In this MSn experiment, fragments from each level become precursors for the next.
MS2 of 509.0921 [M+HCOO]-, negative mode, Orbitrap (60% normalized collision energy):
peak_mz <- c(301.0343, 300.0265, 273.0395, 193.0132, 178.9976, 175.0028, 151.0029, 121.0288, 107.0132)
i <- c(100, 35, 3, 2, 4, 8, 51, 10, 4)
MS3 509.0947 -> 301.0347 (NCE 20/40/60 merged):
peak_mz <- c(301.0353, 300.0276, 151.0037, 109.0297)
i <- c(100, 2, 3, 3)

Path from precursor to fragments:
C22H21O14- -(C7H12O7)-> C15H9O7-
- Based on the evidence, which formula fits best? C21H20O12
- Putative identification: Quercimeritrin
- What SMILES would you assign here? c1(O)cc(OC2OC(CO)C(O)C(O)C2O)cc2oc(-c3ccc(O)c(O)c3)c(O)c(=O)c12
